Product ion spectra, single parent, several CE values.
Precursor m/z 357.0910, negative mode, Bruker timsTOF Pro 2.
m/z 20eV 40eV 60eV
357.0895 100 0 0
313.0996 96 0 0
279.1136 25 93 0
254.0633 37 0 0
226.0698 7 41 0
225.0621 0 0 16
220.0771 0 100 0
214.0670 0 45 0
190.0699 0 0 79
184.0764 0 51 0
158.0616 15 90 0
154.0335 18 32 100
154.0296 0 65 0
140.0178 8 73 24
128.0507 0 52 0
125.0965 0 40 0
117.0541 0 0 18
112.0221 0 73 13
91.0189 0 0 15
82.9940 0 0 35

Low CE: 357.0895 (C18H17N2O4S-) most intense. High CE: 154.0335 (C7H8NOS-) most intense.
adduct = [M-H]-
fragments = 313.0996 C17H17N2O2S-, 254.0633 C15H12NOS-, 226.0698 C14H12NS-, 158.0616 C10H8NO-, 154.0335 C7H8NOS-, 154.0296 C10H4NO-, 140.0178 C6H6NOS-, 128.0507 C9H6N-
formula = C18H18N2O4S
smiles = CC(=O)NCc1ccc(C(=O)N2Cc3ccccc3CC2C(=O)O)s1
